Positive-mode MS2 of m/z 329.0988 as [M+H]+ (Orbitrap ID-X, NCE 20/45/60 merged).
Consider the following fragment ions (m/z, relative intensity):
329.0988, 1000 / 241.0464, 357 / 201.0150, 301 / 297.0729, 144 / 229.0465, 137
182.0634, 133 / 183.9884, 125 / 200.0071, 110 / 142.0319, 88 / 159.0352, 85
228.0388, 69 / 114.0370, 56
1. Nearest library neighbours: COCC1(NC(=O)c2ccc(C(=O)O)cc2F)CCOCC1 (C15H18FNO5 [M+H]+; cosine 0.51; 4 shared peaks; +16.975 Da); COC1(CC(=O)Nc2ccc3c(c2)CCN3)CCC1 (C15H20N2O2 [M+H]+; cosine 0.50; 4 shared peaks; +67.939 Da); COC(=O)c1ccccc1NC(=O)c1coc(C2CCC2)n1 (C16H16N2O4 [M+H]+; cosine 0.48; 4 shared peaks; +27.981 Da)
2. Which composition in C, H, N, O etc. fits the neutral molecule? C14H20N2O3S2
3. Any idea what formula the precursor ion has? C14H21N2O3S2+
4. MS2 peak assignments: 297.0729 C13H17N2O2S2+, 241.0464 C10H13N2OS2+, 201.0150 C7H9N2OS2+
5. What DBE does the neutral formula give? 6
6. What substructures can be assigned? ester; methoxy; thioether; pyrimidine
7. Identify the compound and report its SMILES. CCC(Sc1nc2c(c(=O)n1CC)SC(C)C2)C(=O)OC
